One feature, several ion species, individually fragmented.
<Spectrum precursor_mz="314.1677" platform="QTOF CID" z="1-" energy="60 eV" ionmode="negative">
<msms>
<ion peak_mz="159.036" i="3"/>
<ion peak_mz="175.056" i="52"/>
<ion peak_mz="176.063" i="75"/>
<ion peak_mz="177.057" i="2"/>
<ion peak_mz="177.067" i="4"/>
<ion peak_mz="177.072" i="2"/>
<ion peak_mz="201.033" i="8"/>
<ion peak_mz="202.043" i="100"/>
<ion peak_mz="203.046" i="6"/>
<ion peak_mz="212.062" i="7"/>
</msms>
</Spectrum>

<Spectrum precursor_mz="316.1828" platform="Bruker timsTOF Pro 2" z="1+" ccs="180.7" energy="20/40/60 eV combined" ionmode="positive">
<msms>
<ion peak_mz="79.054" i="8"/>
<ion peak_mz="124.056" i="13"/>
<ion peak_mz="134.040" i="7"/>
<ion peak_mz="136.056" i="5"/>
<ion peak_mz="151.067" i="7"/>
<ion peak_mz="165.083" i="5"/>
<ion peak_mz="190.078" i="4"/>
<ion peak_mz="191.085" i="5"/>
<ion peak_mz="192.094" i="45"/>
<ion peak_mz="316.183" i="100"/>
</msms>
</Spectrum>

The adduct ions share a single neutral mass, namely 315.1750 from 314.1677 as [M-H]-, 315.1755 from 316.1828 as [M+H]+.
Neutral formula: C18H22FN3O. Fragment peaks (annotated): from the [M+H]+ precursor, 192.094 C10H11FN3+; 190.078 C10H9FN3+; 79.054 C6H7+. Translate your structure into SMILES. Cn1cnc(-c2ccc(F)cc2)c1NC(=O)CCC1CCCC1.
